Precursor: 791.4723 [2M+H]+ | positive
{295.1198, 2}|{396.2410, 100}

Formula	C22H29N5O2
Fragments	396.2410 C22H30N5O2+
Rdbe	11
Groups	amide, aniline nitrogen, benzene ring, pyrazole
Smiles	CCCN(C(=O)c1ccccc1NCc1cc(-c2cnn(C)c2C)no1)C(C)C
Instrument	Bruker timsTOF Pro 2
Collision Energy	20 eV
Ccs	279.1
